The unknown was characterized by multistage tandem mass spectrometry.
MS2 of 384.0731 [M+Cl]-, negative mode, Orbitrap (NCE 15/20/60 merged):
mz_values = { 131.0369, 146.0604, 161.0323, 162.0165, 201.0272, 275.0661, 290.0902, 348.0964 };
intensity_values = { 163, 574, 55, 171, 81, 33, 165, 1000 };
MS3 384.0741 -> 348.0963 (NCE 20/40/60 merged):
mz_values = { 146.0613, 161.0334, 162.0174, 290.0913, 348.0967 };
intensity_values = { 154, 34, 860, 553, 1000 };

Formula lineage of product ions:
C17H14ClF3N3O2- -(ClH)-> C17H13F3N3O2-
- Formula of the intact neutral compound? C17H14F3N3O2
- Molecular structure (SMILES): Cn1ccc2c(OCC(=O)Nc3ccc(C(F)(F)F)nc3)cccc21
- Identify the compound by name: EiM08-38345
